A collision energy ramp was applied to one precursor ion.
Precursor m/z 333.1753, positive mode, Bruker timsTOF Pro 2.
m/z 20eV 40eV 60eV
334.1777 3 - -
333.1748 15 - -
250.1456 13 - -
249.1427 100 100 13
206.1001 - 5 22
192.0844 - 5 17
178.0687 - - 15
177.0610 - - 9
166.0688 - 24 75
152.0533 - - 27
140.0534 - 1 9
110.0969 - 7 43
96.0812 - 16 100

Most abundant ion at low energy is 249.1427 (C14H21N2S+); at high energy it is 96.0812 (C6H10N+).
Adduct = [M+H]+
Fragments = 249.1427 C14H21N2S+; 206.1001 C12H16NS+; 192.0844 C11H14NS+; 178.0687 C10H12NS+; 166.0688 C9H12NS+; 152.0533 C8H10NS+; 110.0969 C7H12N+; 96.0812 C6H10N+
Formula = C17H24N4OS
Smiles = Cc1nnc(C(C)N2CCCC(c3nc4c(s3)CCCC4)C2)o1
Name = 2-{1-[1-(5-methyl-1,3,4-oxadiazol-2-yl)ethyl]piperidin-3-yl}-4,5,6,7-tetrahydro-1,3-benzothiazole
